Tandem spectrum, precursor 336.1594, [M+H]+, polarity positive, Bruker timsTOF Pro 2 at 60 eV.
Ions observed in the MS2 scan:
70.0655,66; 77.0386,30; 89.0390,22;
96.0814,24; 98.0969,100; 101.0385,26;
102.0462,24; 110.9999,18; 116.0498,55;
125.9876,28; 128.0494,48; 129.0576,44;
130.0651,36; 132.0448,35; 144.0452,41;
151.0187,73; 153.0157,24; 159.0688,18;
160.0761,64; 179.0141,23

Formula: C16H22ClN5O
Smiles: COc1ccc(Cl)c(-n2cc(CNC3CCN(C)CC3)nn2)c1
Name: N-{[1-(2-chloro-5-methoxyphenyl)-1H-1,2,3-triazol-4-yl]methyl}-1-methylpiperidin-4-amine
